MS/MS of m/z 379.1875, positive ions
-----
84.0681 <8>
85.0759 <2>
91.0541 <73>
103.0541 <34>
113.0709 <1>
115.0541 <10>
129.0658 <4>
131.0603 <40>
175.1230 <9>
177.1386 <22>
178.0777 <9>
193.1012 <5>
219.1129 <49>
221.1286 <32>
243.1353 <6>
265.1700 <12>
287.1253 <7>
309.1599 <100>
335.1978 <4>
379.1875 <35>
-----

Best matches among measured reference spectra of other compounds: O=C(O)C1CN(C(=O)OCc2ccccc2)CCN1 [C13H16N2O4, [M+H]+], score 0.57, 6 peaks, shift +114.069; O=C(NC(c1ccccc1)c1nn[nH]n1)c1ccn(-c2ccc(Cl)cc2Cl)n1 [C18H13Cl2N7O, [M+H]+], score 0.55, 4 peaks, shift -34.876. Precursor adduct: [M+H]+. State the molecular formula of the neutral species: C20H22N6O2. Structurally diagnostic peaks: 91.0541 = benzyl/tropylium. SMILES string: O=C(OCc1ccccc1)N1CCN(C(c2ccccc2)c2nn[nH]n2)CC1. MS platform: Orbitrap ID-X. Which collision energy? NCE 15%.
